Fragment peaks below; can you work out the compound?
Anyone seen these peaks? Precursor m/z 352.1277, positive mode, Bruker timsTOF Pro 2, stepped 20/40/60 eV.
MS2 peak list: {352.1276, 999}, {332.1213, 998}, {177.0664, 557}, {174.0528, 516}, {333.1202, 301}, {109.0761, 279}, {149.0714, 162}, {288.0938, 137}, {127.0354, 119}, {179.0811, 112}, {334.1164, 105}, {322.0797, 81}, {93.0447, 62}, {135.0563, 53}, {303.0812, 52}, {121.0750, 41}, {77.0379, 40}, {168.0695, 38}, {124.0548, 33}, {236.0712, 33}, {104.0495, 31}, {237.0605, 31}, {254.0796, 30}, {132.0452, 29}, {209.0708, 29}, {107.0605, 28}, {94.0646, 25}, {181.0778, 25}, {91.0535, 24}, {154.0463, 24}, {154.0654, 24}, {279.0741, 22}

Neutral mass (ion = [M+H-NH3]+): 352.1277 + 16.0193 = 368.1470 Da.
formula_candidates=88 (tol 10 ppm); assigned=C17H19F3N4O2; error=+2.6 ppm; rdbe=9
Fragment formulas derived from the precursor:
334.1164 C17H15F3N3O+, loss of water (H2O)
332.1213 C17H16F2N3O2+, loss of hydrogen fluoride (FH)
288.0938 C15H12F2N3O+, loss of C2H5FO
179.0811 C9H11N2O2+, loss of C8H6F3N
177.0664 C9H9N2O2+, loss of C8H8F3N
174.0528 C8H7F3N+, loss of C9H10N2O2
149.0714 C8H9N2O+, loss of C9H8F3NO
127.0354 C7H5F2+, loss of C10H12FN3O2
109.0761 C6H9N2+, loss of C11H8F3NO2
This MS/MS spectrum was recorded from CCc1n[nH]c(=O)c(C(=O)Nc2cc(CN)cc(C(F)(F)F)c2)c1CC, which has the formula C17H19F3N4O2.
